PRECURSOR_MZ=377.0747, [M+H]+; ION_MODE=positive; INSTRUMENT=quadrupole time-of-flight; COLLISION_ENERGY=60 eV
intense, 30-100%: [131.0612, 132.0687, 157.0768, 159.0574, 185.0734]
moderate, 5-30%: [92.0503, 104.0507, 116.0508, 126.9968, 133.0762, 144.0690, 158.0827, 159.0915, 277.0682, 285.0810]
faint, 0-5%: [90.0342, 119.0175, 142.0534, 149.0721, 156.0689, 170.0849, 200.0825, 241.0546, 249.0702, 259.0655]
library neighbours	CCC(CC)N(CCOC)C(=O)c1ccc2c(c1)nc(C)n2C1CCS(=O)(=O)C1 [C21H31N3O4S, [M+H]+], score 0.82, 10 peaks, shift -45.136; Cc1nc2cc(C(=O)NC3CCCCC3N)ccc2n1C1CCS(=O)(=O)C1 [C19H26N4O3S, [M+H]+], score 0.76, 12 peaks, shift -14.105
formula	C16H16N4O3S2
precursor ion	C16H17N4O3S2+
smiles	c1(C(=O)Nc2nccs2)ccc2c(c1)nc(C)n2C1CCS(=O)(=O)C1
name	1-(1,1-dioxo-1lambda6-thiolan-3-yl)-2-methyl-N-(1,3-thiazol-2-yl)-1H-1,3-benzodiazole-5-carboxamide
